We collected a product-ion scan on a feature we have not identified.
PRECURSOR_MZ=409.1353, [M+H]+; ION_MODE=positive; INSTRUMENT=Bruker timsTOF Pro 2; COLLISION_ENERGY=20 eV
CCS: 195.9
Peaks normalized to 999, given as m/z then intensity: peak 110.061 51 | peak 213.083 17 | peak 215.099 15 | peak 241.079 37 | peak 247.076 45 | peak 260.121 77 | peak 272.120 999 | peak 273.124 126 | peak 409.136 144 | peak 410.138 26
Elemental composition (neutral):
C18H21FN4O4S
Inferred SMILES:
CN1C(=O)CC(CNC(=O)CS(C)(=O)=O)C1c1cnn(-c2ccc(F)cc2)c1
